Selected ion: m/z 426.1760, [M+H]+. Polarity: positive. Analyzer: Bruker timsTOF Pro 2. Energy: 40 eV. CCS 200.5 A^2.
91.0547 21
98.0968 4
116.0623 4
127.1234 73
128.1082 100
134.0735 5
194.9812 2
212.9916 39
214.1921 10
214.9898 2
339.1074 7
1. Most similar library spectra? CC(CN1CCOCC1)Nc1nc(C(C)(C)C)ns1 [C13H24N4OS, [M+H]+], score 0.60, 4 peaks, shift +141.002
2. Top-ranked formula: C20H32BrN3O2
3. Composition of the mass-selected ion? C20H33BrN3O2+
4. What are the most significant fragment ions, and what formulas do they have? 212.9916 C9H10BrO+; 128.1082 C7H14NO+; 127.1234 C7H15N2+
5. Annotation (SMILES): CC(CN1CCOCC1)N1CCN(C(C)(CO)c2ccc(Br)cc2)CC1
